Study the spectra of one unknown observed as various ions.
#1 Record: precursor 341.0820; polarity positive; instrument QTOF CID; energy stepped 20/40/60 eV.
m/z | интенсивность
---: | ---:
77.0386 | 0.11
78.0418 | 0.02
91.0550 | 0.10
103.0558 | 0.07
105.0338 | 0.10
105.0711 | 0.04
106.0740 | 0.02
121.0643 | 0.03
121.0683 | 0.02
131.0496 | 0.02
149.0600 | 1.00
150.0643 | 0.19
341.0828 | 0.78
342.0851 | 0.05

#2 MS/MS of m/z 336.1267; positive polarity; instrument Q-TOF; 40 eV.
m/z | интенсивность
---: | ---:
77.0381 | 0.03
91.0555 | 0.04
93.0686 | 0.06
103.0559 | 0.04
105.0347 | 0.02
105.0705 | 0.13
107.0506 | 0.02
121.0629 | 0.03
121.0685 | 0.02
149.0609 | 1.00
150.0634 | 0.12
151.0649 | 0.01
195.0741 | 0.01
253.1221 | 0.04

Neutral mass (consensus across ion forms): 318.0928 from 341.0820 as [M+Na]+; 318.0929 from 336.1267 as [M+NH4]+
formula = C17H18O4S
fragments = from the [M+Na]+ precursor, 149.0600 C9H9O2+, 105.0338 C7H5O+, 103.0558 C8H7+, 91.0550 C7H7+, 77.0386 C6H5+
smiles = Cc1ccccc1CS(=O)(=O)Cc1cccc2c1OCCO2
name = 5-{[(2-methylphenyl)methanesulfonyl]methyl}-2,3-dihydro-1,4-benzodioxine
